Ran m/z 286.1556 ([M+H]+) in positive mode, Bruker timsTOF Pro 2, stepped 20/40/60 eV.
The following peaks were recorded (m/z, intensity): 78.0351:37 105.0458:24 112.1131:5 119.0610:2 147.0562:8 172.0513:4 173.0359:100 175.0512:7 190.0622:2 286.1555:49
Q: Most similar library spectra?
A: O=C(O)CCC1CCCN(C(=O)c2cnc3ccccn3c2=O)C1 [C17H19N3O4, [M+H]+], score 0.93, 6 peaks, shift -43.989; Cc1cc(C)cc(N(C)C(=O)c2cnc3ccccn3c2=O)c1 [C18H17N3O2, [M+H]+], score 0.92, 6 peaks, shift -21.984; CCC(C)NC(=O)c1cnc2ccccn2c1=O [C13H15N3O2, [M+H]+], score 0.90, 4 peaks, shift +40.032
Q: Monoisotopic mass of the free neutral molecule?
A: 285.1477
Q: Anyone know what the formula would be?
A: C16H19N3O2
Q: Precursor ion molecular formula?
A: C16H20N3O2+
Q: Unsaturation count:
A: 9
Q: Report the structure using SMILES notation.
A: CC1CCC(NC(=O)c2cnc3ccccn3c2=O)CC1
Q: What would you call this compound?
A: N-(4-methylcyclohexyl)-4-oxo-4H-pyrido[1,2-a]pyrimidine-3-carboxamide
